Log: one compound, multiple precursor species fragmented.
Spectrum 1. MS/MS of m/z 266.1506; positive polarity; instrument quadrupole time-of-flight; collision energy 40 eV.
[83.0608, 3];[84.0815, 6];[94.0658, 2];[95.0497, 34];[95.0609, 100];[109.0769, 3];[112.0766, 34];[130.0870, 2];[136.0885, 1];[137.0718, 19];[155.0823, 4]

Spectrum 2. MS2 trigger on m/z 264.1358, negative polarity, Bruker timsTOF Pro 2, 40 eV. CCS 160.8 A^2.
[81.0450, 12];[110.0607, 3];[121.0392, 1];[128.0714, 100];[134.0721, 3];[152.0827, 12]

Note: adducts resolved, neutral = 265.1433 from 266.1506 as [M+H]+, 265.1431 from 264.1358 as [M-H]-.
- Which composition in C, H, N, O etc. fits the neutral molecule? C13H19N3O3
- Which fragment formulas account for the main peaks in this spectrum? from the [M+H]+ precursor, 137.0718 C7H9N2O+, 112.0766 C6H10NO+, 95.0609 C5H7N2+, 95.0497 C6H7O+, 84.0815 C5H10N+
- Please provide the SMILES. Cn1cc(CCC(=O)NC2CCCC2C(=O)O)cn1
